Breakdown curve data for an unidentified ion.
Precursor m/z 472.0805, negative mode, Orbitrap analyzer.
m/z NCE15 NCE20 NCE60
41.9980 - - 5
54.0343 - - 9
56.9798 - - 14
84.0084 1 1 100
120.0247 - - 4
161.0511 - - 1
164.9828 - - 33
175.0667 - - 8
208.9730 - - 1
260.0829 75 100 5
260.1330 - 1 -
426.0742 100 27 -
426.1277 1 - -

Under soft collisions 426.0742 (C21H17FN3O2S2-) leads; under hard collisions 84.0084 (C3H2NO2-) leads.
- How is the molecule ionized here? [M+HCOO]-
- Assigned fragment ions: 426.0742 C21H17FN3O2S2-, 84.0084 C3H2NO2-
- Anyone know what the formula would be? C21H18FN3O2S2
- Best-matching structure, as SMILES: O=C(NCC(O)c1ccc(-c2cccs2)s1)c1cc(-c2ccc(F)cc2)nn1C
